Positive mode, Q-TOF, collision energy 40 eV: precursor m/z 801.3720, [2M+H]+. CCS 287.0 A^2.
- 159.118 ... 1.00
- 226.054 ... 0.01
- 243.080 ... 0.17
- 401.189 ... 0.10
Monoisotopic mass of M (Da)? 400.1821
Based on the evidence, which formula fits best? C22H28N2O3S
MS2 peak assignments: 401.189 C22H29N2O3S+; 243.080 C10H15N2O3S+; 159.118 C12H15+
Q: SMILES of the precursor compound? Cc1ccc(S(=O)(=O)N(C)C)cc1C(=O)NC(C)c1ccc2c(c1)CCCC2
Which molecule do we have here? 5-(dimethylsulfamoyl)-2-methyl-N-[1-(5,6,7,8-tetrahydronaphthalen-2-yl)ethyl]benzamide
